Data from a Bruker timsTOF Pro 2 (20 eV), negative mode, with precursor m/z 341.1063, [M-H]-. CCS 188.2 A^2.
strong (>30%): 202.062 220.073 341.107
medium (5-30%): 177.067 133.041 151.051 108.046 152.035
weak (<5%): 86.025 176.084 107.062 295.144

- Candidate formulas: C10H15FN10OS (+0.2 ppm), C14H24F2O3S2 (+0.2 ppm), C17H15FN4O3 (+2.2 ppm), C14H19FN4O3S (-7.6 ppm); 75 CHNOPSFCl formulas within 10 ppm
- Based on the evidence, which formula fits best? C17H15FN4O3
- Report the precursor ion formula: C17H14FN4O3-
- What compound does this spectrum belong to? N-{1-[3-(3-fluorophenyl)-1,2,4-oxadiazol-5-yl]ethyl}-6-methyl-2-oxo-1,2-dihydropyridine-3-carboxamide
- Assigned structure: Cc1ccc(C(=O)NC(C)c2nc(-c3cccc(F)c3)no2)c(=O)[nH]1
